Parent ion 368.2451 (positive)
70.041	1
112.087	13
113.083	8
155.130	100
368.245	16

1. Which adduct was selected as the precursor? [M+H]+
2. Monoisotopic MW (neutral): 367.2372
3. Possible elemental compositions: C21H29N5O (+1.7 ppm), C20H34ClN3O (-3.3 ppm), C18H35F2NO2S (+5.9 ppm), C16H35FN3O3P (-5.9 ppm); 23 CHNOPSFCl formulas within 10 ppm
4. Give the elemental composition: C21H29N5O
5. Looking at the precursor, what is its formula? C21H30N5O+
6. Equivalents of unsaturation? 10
7. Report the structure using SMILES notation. CC(C)n1cnnc1CN(C)C(=O)NC1C2CCC1Cc1ccccc1C2
8. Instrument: Bruker timsTOF Pro 2
9. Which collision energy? 20 eV
10. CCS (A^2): 198.6
